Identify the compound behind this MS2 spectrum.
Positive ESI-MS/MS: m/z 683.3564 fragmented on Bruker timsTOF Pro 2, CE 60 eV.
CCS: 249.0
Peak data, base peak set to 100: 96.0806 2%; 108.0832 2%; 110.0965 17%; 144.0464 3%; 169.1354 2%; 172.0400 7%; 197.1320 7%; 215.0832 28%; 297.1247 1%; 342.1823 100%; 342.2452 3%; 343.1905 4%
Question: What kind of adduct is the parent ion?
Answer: [2M+H]+
Question: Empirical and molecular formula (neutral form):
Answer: C19H23N3O3
Question: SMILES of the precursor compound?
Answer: CCN1CCC2OCCN(C(=O)c3ocnc3-c3ccccc3)C2C1
